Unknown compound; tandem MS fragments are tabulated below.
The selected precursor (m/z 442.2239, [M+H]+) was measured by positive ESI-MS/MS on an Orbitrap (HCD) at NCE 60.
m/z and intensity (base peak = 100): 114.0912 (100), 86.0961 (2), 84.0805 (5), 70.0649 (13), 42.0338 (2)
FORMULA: C26H27N5O2
SMILES: c1ccc(-c2nn3c(c2-c2ccnc4cc(OCCN5CCOCC5)ccc24)CCC3)nc1
